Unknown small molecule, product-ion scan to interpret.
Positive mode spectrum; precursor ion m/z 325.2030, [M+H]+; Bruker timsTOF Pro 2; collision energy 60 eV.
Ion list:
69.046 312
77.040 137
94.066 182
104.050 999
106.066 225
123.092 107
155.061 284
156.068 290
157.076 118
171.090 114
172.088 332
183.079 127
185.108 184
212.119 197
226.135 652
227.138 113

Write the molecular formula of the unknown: C19H24N4O
Identify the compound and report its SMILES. CC(C)C(Nc1ccnc(-c2ccccc2)n1)C(=O)N1CCCC1
